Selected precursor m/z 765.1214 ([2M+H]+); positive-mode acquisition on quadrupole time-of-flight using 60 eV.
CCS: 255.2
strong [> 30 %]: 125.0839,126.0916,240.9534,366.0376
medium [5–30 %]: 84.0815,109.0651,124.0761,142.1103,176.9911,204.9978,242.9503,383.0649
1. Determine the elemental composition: C14H17ClF2N2O4S
2. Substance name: 3-chloro-4-(difluoromethoxy)-N-(2,2-dimethyl-6-oxopiperidin-3-yl)benzene-1-sulfonamide
3. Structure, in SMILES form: CC1(C)NC(=O)CCC1NS(=O)(=O)c1ccc(OC(F)F)c(Cl)c1
